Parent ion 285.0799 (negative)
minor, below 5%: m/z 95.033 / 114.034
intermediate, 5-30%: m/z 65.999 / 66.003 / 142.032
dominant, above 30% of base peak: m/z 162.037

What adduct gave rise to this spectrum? [M-H]-
What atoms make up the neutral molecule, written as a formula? C14H11FN4O2
SMILES: Cc1cc(NC(=O)c2cc(-c3ccccc3F)on2)[nH]n1
MS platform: Bruker timsTOF Pro 2
Collision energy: 20/40/60 eV combined
CCS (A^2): 172.2
